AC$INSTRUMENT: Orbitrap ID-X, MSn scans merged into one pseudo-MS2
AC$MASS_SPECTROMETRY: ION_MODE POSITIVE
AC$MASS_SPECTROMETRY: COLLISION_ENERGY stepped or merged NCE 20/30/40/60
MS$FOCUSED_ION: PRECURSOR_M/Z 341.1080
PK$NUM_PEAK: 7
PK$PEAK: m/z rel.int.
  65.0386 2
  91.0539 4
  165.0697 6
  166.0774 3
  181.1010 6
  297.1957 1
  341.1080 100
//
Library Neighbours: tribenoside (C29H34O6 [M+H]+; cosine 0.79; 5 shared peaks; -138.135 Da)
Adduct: [M+Na]+
Candidate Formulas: C12H14N8O3 (-0.3 ppm), C14H17F3N2O3 (-1.1 ppm), C11H18N4O7 (+3.9 ppm); 29 CHNOPSFCl formulas within 5 ppm
Formula: C14H17F3N2O3
Smiles: COCC(=O)N1CCC(COc2cccc(C(F)(F)F)n2)C1
Name: 2-methoxy-1-[3-({[6-(trifluoromethyl)pyridin-2-yl]oxy}methyl)pyrrolidin-1-yl]ethan-1-one
